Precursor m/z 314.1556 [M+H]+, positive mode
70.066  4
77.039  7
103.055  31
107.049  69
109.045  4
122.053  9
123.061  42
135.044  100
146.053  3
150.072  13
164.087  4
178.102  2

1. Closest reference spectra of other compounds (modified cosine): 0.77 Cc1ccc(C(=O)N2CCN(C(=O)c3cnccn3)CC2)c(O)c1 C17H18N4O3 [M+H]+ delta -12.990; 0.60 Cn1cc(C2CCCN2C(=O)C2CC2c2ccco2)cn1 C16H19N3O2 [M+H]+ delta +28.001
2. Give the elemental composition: C19H20FNO2
3. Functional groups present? carboxylic acid; tertiary amine; benzene ring; aryl fluoride
4. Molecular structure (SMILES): O=C(O)c1ccc(CN(CCc2ccc(F)cc2)C2CC2)cc1
5. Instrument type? Bruker timsTOF Pro 2
6. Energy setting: 40 eV
7. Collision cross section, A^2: 172.5
